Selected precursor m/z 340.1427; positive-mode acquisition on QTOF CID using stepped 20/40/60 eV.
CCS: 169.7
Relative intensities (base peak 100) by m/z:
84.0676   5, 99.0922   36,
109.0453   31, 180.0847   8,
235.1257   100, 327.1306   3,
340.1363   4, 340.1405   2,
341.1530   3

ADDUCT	[M+Na]+
FRAGMENTS	235.1257 C13H16FN2O+; 109.0453 C7H6F+; 99.0922 C5H11N2+
FORMULA	C17H20FN3O2
RDBE	9
SMILES	Cc1cc(CN2CCN(C(=O)Cc3ccc(F)cc3)CC2)no1
NAME	2-(4-fluorophenyl)-1-{4-[(5-methyl-1,2-oxazol-3-yl)methyl]piperazin-1-yl}ethan-1-one
